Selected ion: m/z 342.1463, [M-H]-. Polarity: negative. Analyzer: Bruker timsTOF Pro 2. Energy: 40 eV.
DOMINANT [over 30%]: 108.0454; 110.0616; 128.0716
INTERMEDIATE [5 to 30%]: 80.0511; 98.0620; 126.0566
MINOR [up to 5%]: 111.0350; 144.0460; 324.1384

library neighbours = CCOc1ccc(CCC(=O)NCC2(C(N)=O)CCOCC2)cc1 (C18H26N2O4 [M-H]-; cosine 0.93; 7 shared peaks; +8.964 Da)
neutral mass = 343.1532
formula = C18H21N3O4
fragments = 128.0716 C6H10NO2-; 110.0616 C6H8NO-; 108.0454 C6H6NO-
smiles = COc1nc(C(=O)NCC2(C(N)=O)CCOCC2)cc2ccccc12
